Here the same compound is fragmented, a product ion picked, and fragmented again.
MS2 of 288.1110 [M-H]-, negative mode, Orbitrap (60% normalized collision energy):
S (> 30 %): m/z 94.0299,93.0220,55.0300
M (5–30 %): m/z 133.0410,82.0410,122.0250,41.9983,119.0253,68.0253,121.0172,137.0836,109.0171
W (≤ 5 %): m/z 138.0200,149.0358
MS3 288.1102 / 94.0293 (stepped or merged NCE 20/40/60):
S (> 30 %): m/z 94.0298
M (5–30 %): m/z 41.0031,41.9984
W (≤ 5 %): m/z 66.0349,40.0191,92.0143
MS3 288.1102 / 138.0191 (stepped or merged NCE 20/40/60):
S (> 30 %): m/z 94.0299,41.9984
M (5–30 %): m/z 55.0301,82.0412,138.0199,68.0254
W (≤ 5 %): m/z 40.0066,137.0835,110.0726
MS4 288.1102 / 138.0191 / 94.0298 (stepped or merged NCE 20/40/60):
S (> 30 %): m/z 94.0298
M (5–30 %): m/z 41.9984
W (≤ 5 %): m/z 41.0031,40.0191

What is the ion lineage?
C13H14N5O3-, minus C8H10N4O2 gives C5H4NO-
Determine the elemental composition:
C13H15N5O3
Annotated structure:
C1CN(C(=O)c2ccc(=O)[nH]c2)C(c2ncnn2C)CO1
